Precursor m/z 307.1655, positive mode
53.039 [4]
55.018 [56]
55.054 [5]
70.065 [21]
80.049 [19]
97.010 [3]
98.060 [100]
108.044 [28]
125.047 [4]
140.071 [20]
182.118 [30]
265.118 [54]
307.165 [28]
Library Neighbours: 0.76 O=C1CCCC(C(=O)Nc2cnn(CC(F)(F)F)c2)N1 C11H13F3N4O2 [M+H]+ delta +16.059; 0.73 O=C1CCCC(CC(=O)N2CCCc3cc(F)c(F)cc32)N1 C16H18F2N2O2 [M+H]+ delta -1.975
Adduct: [M+H]+
Candidate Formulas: C16H22N2O4 (+0.9 ppm), C9H22N8O2S (-1.4 ppm), C13H23FN2O5 (-2.9 ppm), C17H18N6 (-3.5 ppm), C11H23ClN6O2 (+3.7 ppm); 11 CHNOPSFCl formulas within 5 ppm
Formula: C16H22N2O4
Smiles: COc1cc(NC(=O)C2CCCC(=O)N2)ccc1OC(C)C
Instrument: Orbitrap ID-X, MSn scans merged into one pseudo-MS2
Collision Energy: NCE 15/20/40/60 merged
